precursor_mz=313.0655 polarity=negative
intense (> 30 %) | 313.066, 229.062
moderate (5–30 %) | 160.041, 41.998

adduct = [M-H]-
candidate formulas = C10H13F3N2O6 (+0.7 ppm), C16H14N2O3S (+0.8 ppm), C7H14F4N2O7 (-3.0 ppm), C11H9F3N6O2 (-3.6 ppm), C17H7FN6 (+3.7 ppm); 37 CHNOPSFCl formulas within 5 ppm
formula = C16H14N2O3S
precursor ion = C16H13N2O3S-
fragments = 229.062 C12H9N2O3-; 160.041 C9H6NO2-; 41.998 CNO-
smiles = N(CCNc1cc(=O)oc2ccccc12)C(=O)c1cccs1
instrument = Orbitrap ID-X
collision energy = NCE 20%
